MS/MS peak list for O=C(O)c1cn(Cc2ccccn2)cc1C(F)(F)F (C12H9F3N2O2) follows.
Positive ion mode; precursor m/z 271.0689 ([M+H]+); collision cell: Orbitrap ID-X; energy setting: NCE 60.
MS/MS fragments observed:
# STRONG, 30-100%
65.038; 92.049; 110.060
# WEAK, 0-5%
155.060; 187.066
